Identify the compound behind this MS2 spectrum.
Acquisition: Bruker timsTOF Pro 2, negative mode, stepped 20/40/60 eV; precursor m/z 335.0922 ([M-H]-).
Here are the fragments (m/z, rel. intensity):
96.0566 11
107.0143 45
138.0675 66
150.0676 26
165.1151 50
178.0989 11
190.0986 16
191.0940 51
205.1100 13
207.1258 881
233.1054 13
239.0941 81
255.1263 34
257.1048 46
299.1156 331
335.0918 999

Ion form [M-H]-; neutral M computed as 335.0922 + 1.0073 = 336.0995.
Formula: C15H17ClN4O3, +1.7 ppm, RDBE 9 (one of 92 candidates at 10 ppm).
Formulas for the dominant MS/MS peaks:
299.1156 C15H15N4O3-, loss of hydrogen chloride (ClH)
239.0941 C13H11N4O-, loss of C2H5ClO2
207.1258 C10H15N4O-, loss of C5HClO2
191.0940 C9H11N4O-, loss of C6H5ClO2
138.0675 C6H8N3O-, loss of C9H8ClNO2
Fragments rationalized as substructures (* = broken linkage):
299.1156 *c1ccc(C(=O)N2CCCC(c3n[nH]cc3NC(C)=O)C2)o1
207.1258 *N1CCCC(c2n[nH]cc2NC(C)=O)C1
138.0675 *C(*)c1n[nH]cc1NC(C)=O
Confirmed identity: N-{3-[1-(5-chlorofuran-2-carbonyl)piperidin-3-yl]-1H-pyrazol-4-yl}acetamide, C15H17ClN4O3, CC(=O)Nc1c[nH]nc1C1CCCN(C(=O)c2ccc(Cl)o2)C1
